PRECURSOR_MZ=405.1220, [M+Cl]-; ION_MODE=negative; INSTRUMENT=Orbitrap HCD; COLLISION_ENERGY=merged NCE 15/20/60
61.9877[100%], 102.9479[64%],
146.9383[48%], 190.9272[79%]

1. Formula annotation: C20H22N2O5
2. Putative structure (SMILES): COc1cc(OC)cc(C(=O)Nc2ccc(N3CCCC3=O)c(OC)c2)c1
